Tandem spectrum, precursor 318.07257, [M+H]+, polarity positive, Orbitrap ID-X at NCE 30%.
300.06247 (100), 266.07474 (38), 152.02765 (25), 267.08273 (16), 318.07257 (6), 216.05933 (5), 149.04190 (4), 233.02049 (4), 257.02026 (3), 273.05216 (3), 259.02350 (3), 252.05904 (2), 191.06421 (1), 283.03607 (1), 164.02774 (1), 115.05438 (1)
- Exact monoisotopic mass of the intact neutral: 317.0657
- What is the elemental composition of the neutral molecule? C15H15N3OS2
- Assign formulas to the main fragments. 300.06247 C15H14N3S2+, 257.02026 C13H9N2S2+, 216.05933 C11H10N3S+, 152.02765 C6H6N3S+, 149.04190 C9H9S+
- Give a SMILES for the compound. OC(CNc1nc2cnccc2s1)(c1cccs1)C1CC1
- Which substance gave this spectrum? 1-cyclopropyl-2-({[1,3]thiazolo[4,5-c]pyridin-2-yl}amino)-1-(thiophen-2-yl)ethan-1-ol
